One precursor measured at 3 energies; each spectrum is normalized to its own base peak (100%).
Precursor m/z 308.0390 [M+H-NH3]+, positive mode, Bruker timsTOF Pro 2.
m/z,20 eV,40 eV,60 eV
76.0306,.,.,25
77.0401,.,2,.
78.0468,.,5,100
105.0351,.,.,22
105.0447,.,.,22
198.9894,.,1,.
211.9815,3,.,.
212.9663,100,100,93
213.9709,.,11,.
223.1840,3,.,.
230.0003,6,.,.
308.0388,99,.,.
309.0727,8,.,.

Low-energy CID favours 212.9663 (C7H6BrN2O+), whereas high-energy CID favours 78.0468 (C6H6+).
{"fragments": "212.9663 C7H6BrN2O+; 105.0447 C6H5N2+; 105.0351 C7H5O+; 78.0468 C6H6+; 76.0306 C6H4+", "formula": "C13H17BrN4O", "smiles": "NC1CC12CC(NC(=O)c1nn3c(c1Br)CCC3)C2", "name": "N-{1-aminospiro[2.3]hexan-5-yl}-3-bromo-4H,5H,6H-pyrrolo[1,2-b]pyrazole-2-carboxamide"}
